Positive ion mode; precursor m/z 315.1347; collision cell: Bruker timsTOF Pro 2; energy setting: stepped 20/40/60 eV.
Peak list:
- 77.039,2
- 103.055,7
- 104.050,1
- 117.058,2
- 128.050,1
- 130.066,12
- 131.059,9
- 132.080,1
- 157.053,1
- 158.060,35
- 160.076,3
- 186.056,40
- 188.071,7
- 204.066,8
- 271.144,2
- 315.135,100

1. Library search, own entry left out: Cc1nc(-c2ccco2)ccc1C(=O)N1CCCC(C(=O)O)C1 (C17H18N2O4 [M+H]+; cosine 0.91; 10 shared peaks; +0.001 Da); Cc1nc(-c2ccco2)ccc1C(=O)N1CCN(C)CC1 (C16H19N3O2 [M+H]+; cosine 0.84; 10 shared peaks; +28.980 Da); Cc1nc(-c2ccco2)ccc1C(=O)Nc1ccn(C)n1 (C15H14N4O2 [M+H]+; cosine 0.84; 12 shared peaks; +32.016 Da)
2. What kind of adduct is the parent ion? [M+H]+
3. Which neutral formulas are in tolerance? C10H15F5N6 (-1.3 ppm), C17H18N2O4 (+2.4 ppm), C18H19FN2S (+6.8 ppm), C14H19F5O2 (-9.9 ppm); 49 CHNOPSFCl formulas within 10 ppm
4. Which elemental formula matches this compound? C17H18N2O4
5. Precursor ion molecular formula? C17H19N2O4+
6. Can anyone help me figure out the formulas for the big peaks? 204.066 C11H10NO3+, 188.071 C11H10NO2+, 186.056 C11H8NO2+, 158.060 C10H8NO+, 130.066 C9H8N+
7. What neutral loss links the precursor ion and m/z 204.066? C6H9NO
8. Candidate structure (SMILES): C(=O)(O)C1CCCCN1C(=O)c1ccc(-c2ccco2)nc1C
